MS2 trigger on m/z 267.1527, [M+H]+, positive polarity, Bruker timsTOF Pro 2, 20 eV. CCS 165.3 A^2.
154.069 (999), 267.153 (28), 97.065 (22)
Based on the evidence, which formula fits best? C14H22N2OS. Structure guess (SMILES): Cc1nc(C(C)(C)NC(=O)C2CC2(C)C)sc1C.
